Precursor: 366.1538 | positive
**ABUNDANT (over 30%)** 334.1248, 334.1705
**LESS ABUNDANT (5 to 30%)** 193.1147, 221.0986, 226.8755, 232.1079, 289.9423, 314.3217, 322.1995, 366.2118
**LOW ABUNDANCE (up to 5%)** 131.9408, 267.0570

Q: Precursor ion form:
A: [M+H]+
Q: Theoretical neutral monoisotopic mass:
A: 365.1461
Q: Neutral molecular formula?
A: C19H24FNO3S
Q: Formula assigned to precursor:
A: C19H25FNO3S+
Q: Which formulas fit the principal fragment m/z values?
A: 334.1248 C18H21FNO2S+
Q: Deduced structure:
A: COCc1c(C(=O)N(CC2CCC2)C(C)CO)sc2cccc(F)c12
Q: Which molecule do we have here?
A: N-(cyclobutylmethyl)-4-fluoro-N-(1-hydroxypropan-2-yl)-3-(methoxymethyl)-1-benzothiophene-2-carboxamide
Q: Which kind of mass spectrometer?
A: Bruker timsTOF Pro 2
Q: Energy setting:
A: 20 eV
Q: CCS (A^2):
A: 260.6
